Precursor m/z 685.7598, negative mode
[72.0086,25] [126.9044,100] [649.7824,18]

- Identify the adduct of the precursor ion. [M+Cl]-
- Chemical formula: C15H12I3NO4
- Give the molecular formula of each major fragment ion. 649.7824 C15H11I3NO4-, 126.9044 I-, 72.0086 C2H2NO2-
- Determine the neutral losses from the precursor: ClH (hydrogen chloride) to 649.7824
- RDBE: 9
- Biosynthetic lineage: Amino acids and Peptides / Small peptides
- Moieties: carboxylic acid; phenol; primary amine; benzene ring
- Can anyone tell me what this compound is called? liothyronine
- Predicted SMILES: NC(Cc1cc(I)c(Oc2ccc(O)c(I)c2)c(I)c1)C(=O)O
- Instrument: Orbitrap ID-X
- Energy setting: NCE 20
